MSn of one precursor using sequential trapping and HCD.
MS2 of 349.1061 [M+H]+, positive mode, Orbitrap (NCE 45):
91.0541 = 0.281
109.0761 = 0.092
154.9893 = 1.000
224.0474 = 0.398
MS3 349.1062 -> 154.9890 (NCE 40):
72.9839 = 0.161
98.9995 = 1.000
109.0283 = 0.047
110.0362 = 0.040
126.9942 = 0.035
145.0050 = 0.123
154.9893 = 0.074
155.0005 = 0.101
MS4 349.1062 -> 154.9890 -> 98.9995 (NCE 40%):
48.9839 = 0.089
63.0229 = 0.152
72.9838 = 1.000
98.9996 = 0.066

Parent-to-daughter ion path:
C16H18ClN4O3+ -(C9H14N4O)-> C7H4ClO2+ -(C2O2)-> C5H4Cl+
1. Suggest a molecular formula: C16H17ClN4O3
2. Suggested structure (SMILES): C1CN(c2cc(OC)ncn2)CCN1C(=O)c1cc(O)ccc1Cl
